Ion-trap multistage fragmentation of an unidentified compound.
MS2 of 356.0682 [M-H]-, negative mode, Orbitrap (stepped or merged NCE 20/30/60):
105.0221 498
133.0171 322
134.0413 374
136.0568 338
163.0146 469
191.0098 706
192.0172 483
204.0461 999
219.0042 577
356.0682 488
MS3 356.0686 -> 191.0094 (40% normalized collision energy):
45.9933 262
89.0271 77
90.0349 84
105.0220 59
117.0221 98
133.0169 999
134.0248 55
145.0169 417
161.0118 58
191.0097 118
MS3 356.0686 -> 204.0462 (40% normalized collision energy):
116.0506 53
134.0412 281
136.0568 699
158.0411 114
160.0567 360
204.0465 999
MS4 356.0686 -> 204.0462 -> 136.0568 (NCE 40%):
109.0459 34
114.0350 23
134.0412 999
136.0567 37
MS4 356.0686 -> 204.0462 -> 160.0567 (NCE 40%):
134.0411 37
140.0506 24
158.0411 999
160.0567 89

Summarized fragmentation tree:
C17H11FN3O5- -(C9H8FNO)-> C8H3N2O4-
Question: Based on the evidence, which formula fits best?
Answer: C17H12FN3O5
Question: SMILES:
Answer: O=C(Cn1c(=O)oc2cc([N+](=O)[O-])ccc21)N1CCc2ccc(F)cc21
